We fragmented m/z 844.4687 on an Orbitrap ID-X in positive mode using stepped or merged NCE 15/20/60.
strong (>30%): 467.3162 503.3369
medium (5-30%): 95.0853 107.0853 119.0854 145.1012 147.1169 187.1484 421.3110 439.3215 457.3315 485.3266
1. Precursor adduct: [M+NH4]+
2. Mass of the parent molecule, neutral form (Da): 826.4351
3. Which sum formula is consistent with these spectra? C42H66O16
4. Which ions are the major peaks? 503.3369 C30H47O6+; 485.3266 C30H45O5+; 467.3162 C30H43O4+; 421.3110 C29H41O2+; 119.0854 C9H11+
5. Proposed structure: C1CC2(C)C(CC=C3C4C(C(=O)OC5OC(COC6OC(CO)C(O)C(O)C6O)C(O)C(O)C5O)(CCC(C)C4(C)O)CCC32C)C2(C)CCC(O)C(C)(C(=O)O)C12
